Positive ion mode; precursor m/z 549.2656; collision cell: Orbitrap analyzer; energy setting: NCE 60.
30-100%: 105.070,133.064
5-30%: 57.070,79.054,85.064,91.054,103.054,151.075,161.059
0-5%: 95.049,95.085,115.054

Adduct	[M+Na]+
Formula	C27H42O10
Smiles	CC(=O)OC1CC2C(COC(=O)CC(C)C)=COC(OC(=O)CC(C)C)C2C1(O)COC(=O)CC(C)C
